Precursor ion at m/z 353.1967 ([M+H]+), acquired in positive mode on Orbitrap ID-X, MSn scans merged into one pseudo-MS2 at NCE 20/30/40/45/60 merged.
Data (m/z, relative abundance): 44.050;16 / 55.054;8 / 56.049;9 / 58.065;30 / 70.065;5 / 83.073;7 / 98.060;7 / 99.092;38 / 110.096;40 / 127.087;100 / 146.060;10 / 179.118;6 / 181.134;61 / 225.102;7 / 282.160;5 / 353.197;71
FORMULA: C20H24N4O2
SMILES: N(C(=O)c1nccc2ccccc12)C1CCN(C2CCN(C)C2=O)CC1
